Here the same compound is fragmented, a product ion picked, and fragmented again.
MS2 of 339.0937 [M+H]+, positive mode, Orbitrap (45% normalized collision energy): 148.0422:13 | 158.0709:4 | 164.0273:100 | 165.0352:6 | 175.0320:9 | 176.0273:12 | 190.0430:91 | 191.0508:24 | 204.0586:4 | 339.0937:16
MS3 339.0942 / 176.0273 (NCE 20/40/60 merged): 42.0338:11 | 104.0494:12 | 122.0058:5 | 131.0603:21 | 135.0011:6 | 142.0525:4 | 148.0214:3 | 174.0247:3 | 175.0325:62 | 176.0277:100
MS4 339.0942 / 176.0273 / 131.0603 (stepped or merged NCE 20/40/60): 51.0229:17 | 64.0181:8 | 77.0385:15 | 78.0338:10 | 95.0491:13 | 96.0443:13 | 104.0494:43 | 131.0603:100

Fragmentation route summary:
C14H19N4O2S2+, minus C6H13NO2S gives C8H6N3S+
1. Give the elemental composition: C14H18N4O2S2
2. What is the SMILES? CN(CC1CN(c2ncnc3ccsc23)C1)S(=O)(=O)C1CC1
3. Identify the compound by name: N-methyl-N-[(1-{thieno[3,2-d]pyrimidin-4-yl}azetidin-3-yl)methyl]cyclopropanesulfonamide
